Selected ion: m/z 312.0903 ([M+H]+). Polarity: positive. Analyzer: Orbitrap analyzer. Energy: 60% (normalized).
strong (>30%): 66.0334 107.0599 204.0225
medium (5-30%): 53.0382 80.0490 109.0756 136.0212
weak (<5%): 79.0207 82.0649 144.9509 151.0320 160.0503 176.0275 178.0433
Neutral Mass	311.0841
Precursor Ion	C15H14N5OS+
Fragments	204.0225 C9H6N3OS+; 109.0756 C6H9N2+; 107.0599 C6H7N2+; 80.0490 C5H6N+
Formula	C15H13N5OS
Rdbe	12
Groups	amide; pyridine; thiazole; pyrimidine
Smiles	Cc1ncnc(C(=O)Nc2nc(-c3ccccn3)cs2)c1C
